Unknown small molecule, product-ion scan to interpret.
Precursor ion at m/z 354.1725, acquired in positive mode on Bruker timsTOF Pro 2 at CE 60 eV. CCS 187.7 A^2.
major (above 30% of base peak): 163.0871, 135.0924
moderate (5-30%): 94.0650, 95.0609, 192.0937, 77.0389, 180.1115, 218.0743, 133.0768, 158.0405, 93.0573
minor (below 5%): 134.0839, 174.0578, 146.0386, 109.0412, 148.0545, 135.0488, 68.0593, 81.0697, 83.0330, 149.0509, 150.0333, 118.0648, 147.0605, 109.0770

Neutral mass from [M+H]+: 354.1725 - 1.0073 = 353.1652 Da.
Candidates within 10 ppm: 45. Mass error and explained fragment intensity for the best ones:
C19H20FN5O +0.1 ppm, 96%
C16H21F2N5O2 -3.1 ppm, 97%
C14H23N7O2S +5.2 ppm, 97%
Candidates C19H20FN5O and C16H21F2N5O2 share identical fragment coverage; final call C19H20FN5O (+0.1 ppm, RDBE 12).
So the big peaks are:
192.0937 C10H11FN3+, loss of C9H10N2O
163.0871 C9H11N2O+, loss of C10H10FN3
95.0609 C5H7N2+, loss of C14H14FN3O
94.0650 C6H8N+, loss of C13H13FN4O
77.0389 C6H5+, loss of C13H16FN5O; phenyl
These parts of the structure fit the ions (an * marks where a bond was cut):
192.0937 *Nc1[nH]nc(C)c1-c1ccc(F)cc1
163.0871 *C(=O)C1CCn2c(cnc2C)C1
77.0389 *c1ccc(*)cc1
Solution: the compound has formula C19H20FN5O and SMILES Cc1n[nH]c(NC(=O)C2CCn3c(cnc3C)C2)c1-c1ccc(F)cc1.
